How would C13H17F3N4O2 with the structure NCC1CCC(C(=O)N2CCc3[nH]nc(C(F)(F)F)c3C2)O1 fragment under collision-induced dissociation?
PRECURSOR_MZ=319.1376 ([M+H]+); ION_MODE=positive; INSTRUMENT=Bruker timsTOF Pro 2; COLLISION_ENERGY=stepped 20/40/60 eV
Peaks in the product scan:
83.0500,60; 100.0762,74; 106.0529,20; 128.0713,31; 148.0453,22; 155.0422,80; 163.0484,68; 172.0689,36; 175.0484,101; 190.0593,42; 192.0751,594; 198.0482,76; 218.0542,72; 230.0907,41; 274.1170,43; 302.1116,534; 319.1384,1000
Ion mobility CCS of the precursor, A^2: 173.3
